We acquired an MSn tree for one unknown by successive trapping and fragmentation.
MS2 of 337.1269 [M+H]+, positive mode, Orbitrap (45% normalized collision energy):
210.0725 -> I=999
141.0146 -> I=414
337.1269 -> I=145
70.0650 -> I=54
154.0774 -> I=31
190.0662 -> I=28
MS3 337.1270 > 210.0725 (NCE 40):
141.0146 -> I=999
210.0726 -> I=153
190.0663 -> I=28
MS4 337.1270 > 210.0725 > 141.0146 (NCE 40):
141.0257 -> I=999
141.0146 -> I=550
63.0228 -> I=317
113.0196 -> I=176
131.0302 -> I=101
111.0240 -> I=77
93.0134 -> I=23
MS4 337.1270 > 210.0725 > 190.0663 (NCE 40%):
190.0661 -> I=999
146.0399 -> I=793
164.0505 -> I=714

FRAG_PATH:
C16H16F3N4O+ -(C5H6FN3)-> C11H10F2NO+ -(C4H7N)-> C7H3F2O+
C16H16F3N4O+ -(C5H6FN3)-> C11H10F2NO+ -(FH)-> C11H9FNO+
formula: C16H15F3N4O
smiles: Cc1ncnc(N2CCN(C(=O)c3c(F)cccc3F)CC2)c1F
